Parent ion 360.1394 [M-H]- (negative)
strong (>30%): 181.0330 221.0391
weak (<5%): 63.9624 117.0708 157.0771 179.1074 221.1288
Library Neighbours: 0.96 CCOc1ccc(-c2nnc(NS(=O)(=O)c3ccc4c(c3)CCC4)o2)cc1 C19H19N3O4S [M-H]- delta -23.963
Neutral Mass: 361.1460
Formula: C18H23N3O3S
Fragments: 181.0330 C9H9O2S-; 117.0708 C9H9-
Smiles: O=S(=O)(Nc1nnc(CC2CCCCC2)o1)c1ccc2c(c1)CCC2
Instrument: Bruker timsTOF Pro 2
Collision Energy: 40 eV
Ccs: 190.9
